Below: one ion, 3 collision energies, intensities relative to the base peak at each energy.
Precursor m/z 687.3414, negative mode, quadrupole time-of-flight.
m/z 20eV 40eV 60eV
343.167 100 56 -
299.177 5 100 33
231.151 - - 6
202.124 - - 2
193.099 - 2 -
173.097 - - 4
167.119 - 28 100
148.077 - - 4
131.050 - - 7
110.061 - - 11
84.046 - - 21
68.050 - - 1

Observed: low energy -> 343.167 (C19H23N2O4-) base peak; high energy -> 167.119 (C9H15N2O-) base peak.
- Ion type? [2M-H]-
- Interpreted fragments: 343.167 C19H23N2O4-, 299.177 C18H23N2O2-, 167.119 C9H15N2O-, 110.061 C6H8NO-, 84.046 C4H6NO-
- What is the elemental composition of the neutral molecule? C19H24N2O4
- Can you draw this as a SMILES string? O=C(CCc1ccccc1)N1CCCN(C(=O)C2(C(=O)O)CC2)CC1
